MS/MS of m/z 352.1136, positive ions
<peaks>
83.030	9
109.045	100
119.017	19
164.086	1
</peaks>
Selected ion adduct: [M+H]+. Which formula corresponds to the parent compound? C16H18FN3O3S. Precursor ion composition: C16H19FN3O3S+. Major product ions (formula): 119.017 C4H7O2S+, 109.045 C7H6F+. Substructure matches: amide, sulfone, benzene ring, pyrazole, aryl fluoride. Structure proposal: Cc1c(C(=O)NCc2ccc(F)cc2)cnn1C1CCS(=O)(=O)C1. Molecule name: 1-(1,1-dioxo-1lambda6-thiolan-3-yl)-N-[(4-fluorophenyl)methyl]-5-methyl-1H-pyrazole-4-carboxamide. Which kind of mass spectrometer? Bruker timsTOF Pro 2. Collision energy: 60 eV. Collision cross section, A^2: 189.7.
